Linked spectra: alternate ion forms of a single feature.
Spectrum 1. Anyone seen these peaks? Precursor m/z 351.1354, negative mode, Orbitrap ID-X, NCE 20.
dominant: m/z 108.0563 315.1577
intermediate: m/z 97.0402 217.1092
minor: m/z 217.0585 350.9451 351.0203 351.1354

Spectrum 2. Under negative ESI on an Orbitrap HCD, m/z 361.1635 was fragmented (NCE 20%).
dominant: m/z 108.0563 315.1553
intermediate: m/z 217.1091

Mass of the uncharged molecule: 316.1660 from 351.1354 as [M+Cl]-; 316.1653 from 361.1635 as [M+HCOO]-.
Which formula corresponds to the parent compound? C15H20N6O2
Main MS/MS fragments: from the [M+HCOO]- precursor, 217.1091 C11H13N4O-; 108.0563 C5H6N3-
Deduced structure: Cc1ncc(NC(=O)NC2CCCC2Oc2cnn(C)c2)cn1
